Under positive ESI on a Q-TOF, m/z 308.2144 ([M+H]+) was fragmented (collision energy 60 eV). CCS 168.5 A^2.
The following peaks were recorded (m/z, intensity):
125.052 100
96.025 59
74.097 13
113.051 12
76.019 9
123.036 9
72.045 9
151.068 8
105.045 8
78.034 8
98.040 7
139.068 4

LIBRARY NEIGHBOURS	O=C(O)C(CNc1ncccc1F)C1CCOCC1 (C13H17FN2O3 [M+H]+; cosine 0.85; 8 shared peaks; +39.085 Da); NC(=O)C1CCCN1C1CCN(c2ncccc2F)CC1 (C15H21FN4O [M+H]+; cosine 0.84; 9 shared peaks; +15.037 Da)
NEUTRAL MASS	307.2060
FORMULA	C17H26FN3O
SMILES	C(CC1CCN(c2ncccc2F)CC1)C(=O)N(CC)CC
NAME	N,N-diethyl-3-[1-(3-fluoropyridin-2-yl)piperidin-4-yl]propanamide
